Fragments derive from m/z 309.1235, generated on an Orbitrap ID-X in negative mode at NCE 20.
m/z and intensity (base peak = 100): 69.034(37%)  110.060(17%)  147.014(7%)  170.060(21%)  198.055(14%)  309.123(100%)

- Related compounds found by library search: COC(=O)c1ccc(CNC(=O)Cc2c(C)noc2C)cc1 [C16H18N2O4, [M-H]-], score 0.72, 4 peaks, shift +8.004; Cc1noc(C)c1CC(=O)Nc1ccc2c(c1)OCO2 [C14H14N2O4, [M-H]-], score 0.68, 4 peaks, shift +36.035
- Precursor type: [M-H]-
- Which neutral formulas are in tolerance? C13H27ClN2S2 (+1.2 ppm), C18H18N2O3 (-3.1 ppm), C9H20FN6O3P (-3.5 ppm); 21 CHNOPSFCl formulas within 5 ppm
- Formula: C18H18N2O3
- Interpreted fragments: 170.060 C11H8NO-; 110.060 C6H8NO-; 69.034 C4H5O-
- Double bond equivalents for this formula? 11
- Inferred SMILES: Cc1noc(C)c1CC(=O)NCc1ccc(-c2ccoc2)cc1
